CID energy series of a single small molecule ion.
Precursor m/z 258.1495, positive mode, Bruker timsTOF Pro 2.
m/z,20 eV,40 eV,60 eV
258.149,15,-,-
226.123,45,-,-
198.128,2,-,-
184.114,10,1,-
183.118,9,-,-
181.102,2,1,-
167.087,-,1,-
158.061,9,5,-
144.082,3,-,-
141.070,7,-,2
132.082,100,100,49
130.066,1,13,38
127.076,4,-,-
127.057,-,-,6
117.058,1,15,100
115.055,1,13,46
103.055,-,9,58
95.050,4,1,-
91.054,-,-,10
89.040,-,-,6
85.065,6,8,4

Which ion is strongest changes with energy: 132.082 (C9H10N+) at the low end, 117.058 (C8H7N+) at the high end.
ADDUCT: [M+H-NH3]+
FRAGMENTS: 226.123 C15H16NO+; 184.114 C13H14N+; 132.082 C9H10N+; 130.066 C9H8N+; 117.058 C8H7N+; 115.055 C9H7+; 103.055 C8H7+
FORMULA: C16H22N2O2
SMILES: COC1(CC(=O)NC2Cc3ccccc3C2N)CCC1
